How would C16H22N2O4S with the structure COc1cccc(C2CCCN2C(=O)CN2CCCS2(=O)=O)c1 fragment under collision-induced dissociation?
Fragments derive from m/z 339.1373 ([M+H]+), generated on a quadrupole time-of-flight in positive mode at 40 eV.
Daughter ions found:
Big peaks, > 30 %:
134.028 [C4H8NO2S+], 161.097 [C11H13O+]
Mid-size peaks, 5–30 %:
146.073 [C10H10O+], 91.055 [C7H7+], 121.065 [C8H9O+], 129.070 [C10H9+], 107.050 [C7H7O+]
Small peaks, ≤ 5 %:
119.050 [C8H7O+], 130.077 [C10H10+], 105.070 [C8H9+], 131.051 [C9H7O+], 131.086 [C10H11+], 128.063 [C10H8+], 133.065 [C9H9O+]
Ion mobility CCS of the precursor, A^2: 176.9
